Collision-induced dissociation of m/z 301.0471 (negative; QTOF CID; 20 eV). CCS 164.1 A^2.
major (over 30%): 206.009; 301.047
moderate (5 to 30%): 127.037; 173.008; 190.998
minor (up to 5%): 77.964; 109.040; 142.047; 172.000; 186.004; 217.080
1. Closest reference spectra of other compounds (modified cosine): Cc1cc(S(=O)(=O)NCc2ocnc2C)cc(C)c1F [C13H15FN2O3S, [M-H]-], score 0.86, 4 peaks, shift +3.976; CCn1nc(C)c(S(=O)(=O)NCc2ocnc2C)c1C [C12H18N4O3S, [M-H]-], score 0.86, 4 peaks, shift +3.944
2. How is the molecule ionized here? [M-H]-
3. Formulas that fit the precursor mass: C12H12F2N2O3S (+2.3 ppm), C11H17ClF2O3S (-3.7 ppm), C10H12ClFN6S (+9.0 ppm); 66 CHNOPSFCl formulas within 10 ppm
4. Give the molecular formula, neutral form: C12H12F2N2O3S
5. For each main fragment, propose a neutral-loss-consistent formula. 206.009 C7H6F2NO2S-, 190.998 C7H5F2O2S-, 173.008 C7H6FO2S-, 127.037 C7H5F2-
6. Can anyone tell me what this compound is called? 2,5-difluoro-4-methyl-N-[(3-methyl-1,2-oxazol-5-yl)methyl]benzene-1-sulfonamide
7. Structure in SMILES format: Cc1cc(CNS(=O)(=O)c2cc(F)c(C)cc2F)on1
